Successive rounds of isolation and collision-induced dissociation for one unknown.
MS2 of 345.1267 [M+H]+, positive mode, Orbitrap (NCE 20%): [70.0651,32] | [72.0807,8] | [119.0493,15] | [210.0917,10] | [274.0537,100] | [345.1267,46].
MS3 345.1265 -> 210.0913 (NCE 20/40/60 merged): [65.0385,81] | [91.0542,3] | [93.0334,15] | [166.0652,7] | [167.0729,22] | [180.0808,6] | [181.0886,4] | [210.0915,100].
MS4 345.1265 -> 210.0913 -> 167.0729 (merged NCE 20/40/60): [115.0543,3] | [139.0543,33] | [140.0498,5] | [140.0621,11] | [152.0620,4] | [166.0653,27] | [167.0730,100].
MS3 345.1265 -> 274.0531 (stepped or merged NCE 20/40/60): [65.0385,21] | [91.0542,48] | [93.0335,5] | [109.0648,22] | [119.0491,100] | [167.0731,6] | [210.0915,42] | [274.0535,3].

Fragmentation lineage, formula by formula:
C18H21N2O3S+ -(C4H9NO2S)-> C14H12NO+ -(C2H3O)-> C12H9N+
C18H21N2O3S+ -(C4H9N)-> C14H12NO3S+
1. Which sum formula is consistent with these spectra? C18H20N2O3S
2. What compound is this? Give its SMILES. Cc1cccc(C(=O)Nc2ccc(S(=O)(=O)N3CCCC3)cc2)c1
3. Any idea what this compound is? 3-methyl-N-[4-(pyrrolidin-1-ylsulfonyl)phenyl]benzamide
